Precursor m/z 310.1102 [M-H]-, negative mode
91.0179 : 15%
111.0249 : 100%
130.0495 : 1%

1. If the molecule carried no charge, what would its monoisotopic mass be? 311.1169
2. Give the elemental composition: C15H18FNO5
3. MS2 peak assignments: 111.0249 C6H4FO-; 91.0179 C6H3O-
4. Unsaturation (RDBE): 7
5. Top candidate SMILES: O=C(O)C1COCCN1C(=O)CCCOc1cccc(F)c1
6. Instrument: Bruker timsTOF Pro 2
7. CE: 60 eV
8. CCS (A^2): 246.0
